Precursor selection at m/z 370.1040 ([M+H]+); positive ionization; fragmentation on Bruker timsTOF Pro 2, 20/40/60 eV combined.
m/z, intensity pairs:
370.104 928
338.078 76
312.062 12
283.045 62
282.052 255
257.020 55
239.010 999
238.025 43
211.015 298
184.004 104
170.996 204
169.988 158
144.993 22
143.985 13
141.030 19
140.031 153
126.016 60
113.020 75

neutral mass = 369.0959
precursor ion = C16H18F2N3O3S+
fragments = 338.078 C15H14F2N3O2S+; 282.052 C12H10F2N3OS+; 239.010 C10H5F2N2OS+; 126.016 C6H2F2N+; 113.020 C6H3F2+
neutral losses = CH4O (methanol) to 338.078, C4H8O2 (C4H8O2) to 282.052
formula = C16H17F2N3O3S
rdbe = 9
groups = amide; methoxy; aniline nitrogen; benzene ring; morpholine; thiazole; aryl fluoride
smiles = COCC1CN(C(=O)c2csc(Nc3cc(F)cc(F)c3)n2)CCO1
